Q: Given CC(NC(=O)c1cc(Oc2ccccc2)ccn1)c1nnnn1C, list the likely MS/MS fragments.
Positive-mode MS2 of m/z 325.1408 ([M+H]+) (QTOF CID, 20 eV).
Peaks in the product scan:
strong (>30%): 241.098 [C14H13N2O2+]
medium (5-30%): 170.061 [C11H8NO+] 198.056 [C12H8NO2+] 325.141 [C16H17N6O2+]
CCS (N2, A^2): 178.9
